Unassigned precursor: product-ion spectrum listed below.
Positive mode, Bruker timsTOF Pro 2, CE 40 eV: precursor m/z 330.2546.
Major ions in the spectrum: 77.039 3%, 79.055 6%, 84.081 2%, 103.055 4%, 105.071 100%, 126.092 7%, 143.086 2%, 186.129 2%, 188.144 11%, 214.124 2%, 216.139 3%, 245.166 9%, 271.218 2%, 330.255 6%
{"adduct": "[M+H]+", "neutral_losses": "C5H11N (piperidine) to 245.166", "formula": "C20H31N3O", "groups": "amide; tertiary amine; benzene ring; piperidine", "smiles": "CNC(=O)C1CCCN(Cc2cccc(CN3CCCCC3)c2)C1", "name": "N-methyl-1-({3-[(piperidin-1-yl)methyl]phenyl}methyl)piperidine-3-carboxamide"}
